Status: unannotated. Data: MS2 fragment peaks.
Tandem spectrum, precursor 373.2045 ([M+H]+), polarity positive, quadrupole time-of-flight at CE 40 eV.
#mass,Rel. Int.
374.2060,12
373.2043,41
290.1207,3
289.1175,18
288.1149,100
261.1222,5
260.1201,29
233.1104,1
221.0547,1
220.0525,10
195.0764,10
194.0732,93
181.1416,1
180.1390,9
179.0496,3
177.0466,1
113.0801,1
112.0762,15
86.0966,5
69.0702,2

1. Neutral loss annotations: C5H11N (piperidine) to 288.1149
2. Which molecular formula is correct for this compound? C20H25FN4O2
3. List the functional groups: amide; methoxy; aniline nitrogen; benzene ring; piperidine; pyrimidine; aryl fluoride
4. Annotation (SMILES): COc1ccc2c(NC3CCC(C(=O)N4CCCCC4)C3)ncnc2c1F
5. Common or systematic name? 8-fluoro-7-methoxy-N-[(1S,3R)-3-(piperidine-1-carbonyl)cyclopentyl]quinazolin-4-amine
